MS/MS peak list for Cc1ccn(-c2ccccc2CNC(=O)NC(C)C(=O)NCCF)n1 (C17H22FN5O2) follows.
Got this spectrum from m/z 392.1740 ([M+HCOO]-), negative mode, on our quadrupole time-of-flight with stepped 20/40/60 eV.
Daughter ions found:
large, above 30% of base peak: 133.0780 [C5H10FN2O-] 283.1199 [C15H15N4O2-] 326.1621 [C17H20N5O2-] 346.1682 [C17H21FN5O2-]
medium, 5-30%: 113.0716 [C5H9N2O-]
small, below 5%: 159.0573 [C6H8FN2O2-]
Ion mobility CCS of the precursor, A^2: 195.1
